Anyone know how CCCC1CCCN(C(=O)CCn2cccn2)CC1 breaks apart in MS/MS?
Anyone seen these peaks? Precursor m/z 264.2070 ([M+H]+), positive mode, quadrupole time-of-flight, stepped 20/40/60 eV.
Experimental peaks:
Big peaks (>30%): 123.0560, 196.1701
Mid-size peaks (5-30%): 142.1599, 264.2078
